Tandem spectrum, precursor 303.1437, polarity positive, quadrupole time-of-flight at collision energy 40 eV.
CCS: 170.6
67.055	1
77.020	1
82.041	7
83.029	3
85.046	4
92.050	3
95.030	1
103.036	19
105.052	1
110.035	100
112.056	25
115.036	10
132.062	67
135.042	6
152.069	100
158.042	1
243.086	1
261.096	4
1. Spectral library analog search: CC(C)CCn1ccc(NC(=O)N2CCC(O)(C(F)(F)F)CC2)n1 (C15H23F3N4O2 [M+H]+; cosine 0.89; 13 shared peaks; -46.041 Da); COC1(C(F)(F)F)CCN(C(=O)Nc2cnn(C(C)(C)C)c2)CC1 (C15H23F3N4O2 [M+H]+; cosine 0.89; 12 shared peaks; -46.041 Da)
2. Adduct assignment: [M+H]+
3. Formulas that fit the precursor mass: C13H17F3N4O (+3.2 ppm), C11H14N10O (+4.0 ppm), C11H23FO8 (-4.2 ppm), C8H24ClN6O2P (-7.5 ppm), C18H22O2S (+7.9 ppm); 33 CHNOPSFCl formulas within 10 ppm
4. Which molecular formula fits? C13H17F3N4O
5. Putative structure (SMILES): CC(C)n1nccc1NC(=O)N1CC2CC2(C(F)(F)F)C1
